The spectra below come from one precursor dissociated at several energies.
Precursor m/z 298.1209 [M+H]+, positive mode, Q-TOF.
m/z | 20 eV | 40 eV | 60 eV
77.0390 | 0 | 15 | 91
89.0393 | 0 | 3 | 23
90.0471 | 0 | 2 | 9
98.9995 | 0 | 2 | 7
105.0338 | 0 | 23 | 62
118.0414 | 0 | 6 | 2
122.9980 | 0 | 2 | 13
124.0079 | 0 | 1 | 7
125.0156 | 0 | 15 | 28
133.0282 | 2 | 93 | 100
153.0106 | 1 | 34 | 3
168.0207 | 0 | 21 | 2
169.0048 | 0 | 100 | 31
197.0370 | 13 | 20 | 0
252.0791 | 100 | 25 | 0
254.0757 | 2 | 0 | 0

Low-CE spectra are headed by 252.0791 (C13H15ClNO2+); high-CE spectra are headed by 133.0282 (C8H5O2+).
formula: C15H20ClNO3
smiles: CCOC(=O)c1cc(CNC(=O)C(C)(C)C)ccc1Cl
